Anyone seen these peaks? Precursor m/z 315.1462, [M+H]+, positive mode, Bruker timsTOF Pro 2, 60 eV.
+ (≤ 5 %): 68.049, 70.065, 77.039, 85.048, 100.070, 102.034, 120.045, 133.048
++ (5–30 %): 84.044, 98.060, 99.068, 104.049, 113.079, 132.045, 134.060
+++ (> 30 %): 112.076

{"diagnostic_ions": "77.039 = phenyl", "formula": "C16H18N4O3", "smiles": "O1CCN(Cc2nc3ccccc3o2)C(c2nc(C)no2)C1C", "name": "2-{[(2R,3S)-2-methyl-3-(3-methyl-1,2,4-oxadiazol-5-yl)morpholin-4-yl]methyl}-1,3-benzoxazole"}
